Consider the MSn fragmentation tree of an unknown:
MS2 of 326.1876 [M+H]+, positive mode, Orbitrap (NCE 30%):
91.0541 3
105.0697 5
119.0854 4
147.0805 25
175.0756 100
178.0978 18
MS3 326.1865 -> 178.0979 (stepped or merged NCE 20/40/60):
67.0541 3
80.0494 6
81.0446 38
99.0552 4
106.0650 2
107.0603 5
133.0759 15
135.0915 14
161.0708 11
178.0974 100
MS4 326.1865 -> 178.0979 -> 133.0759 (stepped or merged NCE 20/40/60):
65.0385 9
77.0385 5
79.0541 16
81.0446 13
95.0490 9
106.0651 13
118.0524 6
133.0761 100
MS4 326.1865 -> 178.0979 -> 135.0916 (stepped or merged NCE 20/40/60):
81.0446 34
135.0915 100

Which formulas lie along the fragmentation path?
C19H24N3O2+ -(C10H12O)-> C9H12N3O+ -(CH3NO)-> C8H9N2+
C19H24N3O2+ -(C10H12O)-> C9H12N3O+ -(CHNO)-> C8H11N2+
Formula	C19H23N3O2
Smiles	c1(C(=O)N2CCCC(c3ccn[nH]3)C2)cc(C2CC2)oc1C1CC1
